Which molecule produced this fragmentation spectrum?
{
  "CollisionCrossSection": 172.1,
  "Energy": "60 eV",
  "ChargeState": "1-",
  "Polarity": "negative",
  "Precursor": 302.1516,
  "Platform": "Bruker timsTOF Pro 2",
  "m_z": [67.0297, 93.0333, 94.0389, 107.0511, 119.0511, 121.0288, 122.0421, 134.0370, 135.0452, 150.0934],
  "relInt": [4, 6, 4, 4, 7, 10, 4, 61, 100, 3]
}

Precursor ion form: [M-H]-
For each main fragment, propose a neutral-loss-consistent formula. 150.0934 C9H12NO-, 135.0452 C8H7O2-, 121.0288 C7H5O2-, 119.0511 C8H7O-, 107.0511 C7H7O-, 93.0333 C6H5O-, 67.0297 C3H3N2-
What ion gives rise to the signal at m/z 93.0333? C6H5O-
The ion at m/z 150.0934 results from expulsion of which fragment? C7H8N2O2
What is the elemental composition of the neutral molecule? C16H21N3O3
Please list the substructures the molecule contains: amide, methoxy, benzene ring, pyrazole
Can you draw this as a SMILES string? CCOc1cc(CCCNC(=O)c2cc[nH]n2)ccc1OC
